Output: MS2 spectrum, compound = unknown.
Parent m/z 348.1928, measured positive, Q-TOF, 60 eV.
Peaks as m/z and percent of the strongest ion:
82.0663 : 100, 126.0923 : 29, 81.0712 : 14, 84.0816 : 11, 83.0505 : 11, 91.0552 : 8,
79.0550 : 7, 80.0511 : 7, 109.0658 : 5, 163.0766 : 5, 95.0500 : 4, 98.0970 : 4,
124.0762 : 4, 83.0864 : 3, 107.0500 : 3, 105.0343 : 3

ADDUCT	[M+H]+
PRECURSOR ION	C18H26N3O4+
FORMULA	C18H25N3O4
RDBE	8
GROUPS	amide, urea, benzene ring, piperidine
SMILES	NC(=O)CC1CCN(C(=O)NCCc2ccc3c(c2)OCCO3)CC1
